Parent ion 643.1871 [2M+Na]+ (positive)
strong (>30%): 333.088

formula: C14H18N2O4S
fragments: 333.088 C14H18N2NaO4S+
rdbe: 7
instrument: Bruker timsTOF Pro 2
collision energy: 60 eV
ccs: 237.9
